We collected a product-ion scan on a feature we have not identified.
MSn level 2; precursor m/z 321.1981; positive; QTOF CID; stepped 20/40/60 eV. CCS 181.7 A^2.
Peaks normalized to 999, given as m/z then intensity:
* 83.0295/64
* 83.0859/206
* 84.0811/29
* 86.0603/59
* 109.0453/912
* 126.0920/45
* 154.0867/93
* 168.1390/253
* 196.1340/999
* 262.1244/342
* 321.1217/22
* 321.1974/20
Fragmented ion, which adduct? [M+H]+
Loss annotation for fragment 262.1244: C3H9N
Which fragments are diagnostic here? 109.0453 = fluorobenzyl
Composition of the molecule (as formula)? C18H25FN2O2
Double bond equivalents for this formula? 7
Structural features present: amide, benzene ring, aryl fluoride
Give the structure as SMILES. CC(C)NC(=O)CC1(C(=O)NCc2ccc(F)cc2)CCCC1
